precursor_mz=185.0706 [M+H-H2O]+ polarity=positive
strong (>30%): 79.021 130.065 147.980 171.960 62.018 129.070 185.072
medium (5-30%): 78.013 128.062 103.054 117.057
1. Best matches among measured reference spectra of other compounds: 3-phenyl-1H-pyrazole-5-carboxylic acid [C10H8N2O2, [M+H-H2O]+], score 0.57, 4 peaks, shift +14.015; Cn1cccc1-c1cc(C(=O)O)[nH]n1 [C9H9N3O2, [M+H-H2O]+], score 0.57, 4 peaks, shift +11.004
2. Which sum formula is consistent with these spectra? C11H10N2O2
3. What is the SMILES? C(=O)(O)c1cc(-c2ccccc2C)n[nH]1
4. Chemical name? 3-(2-methylphenyl)-1H-pyrazole-5-carboxylic acid
5. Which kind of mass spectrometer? Orbitrap ID-X
6. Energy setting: NCE 20%
